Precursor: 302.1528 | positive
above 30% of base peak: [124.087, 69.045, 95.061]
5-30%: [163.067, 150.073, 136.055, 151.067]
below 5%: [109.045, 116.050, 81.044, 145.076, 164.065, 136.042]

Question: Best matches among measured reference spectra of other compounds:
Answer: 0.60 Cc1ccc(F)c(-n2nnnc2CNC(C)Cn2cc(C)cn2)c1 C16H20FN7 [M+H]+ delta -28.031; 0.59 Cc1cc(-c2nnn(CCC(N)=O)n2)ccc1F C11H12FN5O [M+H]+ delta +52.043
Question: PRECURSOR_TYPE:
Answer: [M+H]+
Question: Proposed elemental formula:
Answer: C14H16FN7
Question: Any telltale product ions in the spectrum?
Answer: 109.045 = fluorobenzyl
Question: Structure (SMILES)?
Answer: Cc1ccc(F)c(-n2nnnc2CNCCn2cccn2)c1
Question: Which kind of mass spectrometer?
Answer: Bruker timsTOF Pro 2
Question: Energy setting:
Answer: 40 eV
Question: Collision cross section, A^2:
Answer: 168.3
